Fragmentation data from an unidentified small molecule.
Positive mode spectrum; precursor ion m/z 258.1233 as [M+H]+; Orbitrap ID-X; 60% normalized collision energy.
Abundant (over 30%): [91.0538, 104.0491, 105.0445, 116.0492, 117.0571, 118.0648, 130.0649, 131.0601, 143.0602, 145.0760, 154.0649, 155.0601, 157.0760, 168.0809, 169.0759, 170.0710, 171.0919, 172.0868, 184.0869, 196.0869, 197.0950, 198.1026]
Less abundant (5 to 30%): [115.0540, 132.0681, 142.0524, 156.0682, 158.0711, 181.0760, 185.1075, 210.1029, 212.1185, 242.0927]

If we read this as [M+H]+, the neutral should be 258.1233 - 1.0073 = 257.1160 Da.
Mass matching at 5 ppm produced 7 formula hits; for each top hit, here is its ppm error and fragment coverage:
C14H15N3O2 -1.6 ppm, 100%
C9H16ClN7 +1.8 ppm, 17%
C9H15F4N3O +3.5 ppm, 27%
C7H12FN9O +4.4 ppm, 94%
Only C14H15N3O2 explains m/z 242.0927, assigning it to C13H12N3O2+; C7H12FN9O does not.
Result: C14H15N3O2 explains the most MS/MS signal at -1.6 ppm, RDBE 9.
Interpreting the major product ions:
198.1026 C12H12N3+, loss of C2H4O2
196.0869 C12H10N3+, loss of C2H6O2
184.0869 C11H10N3+, loss of C3H6O2 (methyl acetate or propionic acid)
172.0868 C10H10N3+, loss of C4H6O2
170.0710 C10H8N3+, loss of C4H8O2
169.0759 C11H9N2+, loss of C3H7NO2
157.0760 C10H9N2+, loss of C4H7NO2
156.0682 C10H8N2+, loss of C4H8NO2
155.0601 C10H7N2+, loss of C4H9NO2
Portions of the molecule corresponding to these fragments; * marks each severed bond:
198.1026 *c1cc(C2CC2)nc2c1c(C1CC1)nn2*
196.0869 *c1cc(C2CC2)nc2c1c(C1CC1)nn2*
Compound: 3,6-Dicyclopropyl-1-methyl-1H-pyrazolo[3,4-b]pyridine-4-carboxylic acid. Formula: C14H15N3O2. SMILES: Cn1nc(C2CC2)c2c(C(=O)O)cc(C3CC3)nc21.
